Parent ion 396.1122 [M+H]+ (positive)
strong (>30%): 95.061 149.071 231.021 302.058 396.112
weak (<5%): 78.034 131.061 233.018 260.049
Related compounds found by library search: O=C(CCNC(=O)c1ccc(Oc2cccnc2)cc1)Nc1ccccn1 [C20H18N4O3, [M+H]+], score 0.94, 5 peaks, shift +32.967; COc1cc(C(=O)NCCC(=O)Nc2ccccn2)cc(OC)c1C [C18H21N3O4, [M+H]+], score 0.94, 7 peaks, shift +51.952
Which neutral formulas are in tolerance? C10H19FN9O3PS (-1.0 ppm), C19H23ClNO4P (-1.0 ppm), C21H18ClN3O3 (+3.2 ppm), C13H25ClF2NO6P (-6.8 ppm), C14H20F6NO3P (-9.1 ppm); 168 CHNOPSFCl formulas within 10 ppm
Which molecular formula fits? C21H18ClN3O3
Does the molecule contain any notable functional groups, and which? amide; benzene ring; pyridine; aryl chloride
Title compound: 3-{[4-(3-chlorophenoxy)phenyl]formamido}-N-(pyridin-2-yl)propanamide
Proposed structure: O=C(CCNC(=O)c1ccc(Oc2cccc(Cl)c2)cc1)Nc1ccccn1
Instrument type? Bruker timsTOF Pro 2
CE: 20 eV
Collision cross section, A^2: 204.6
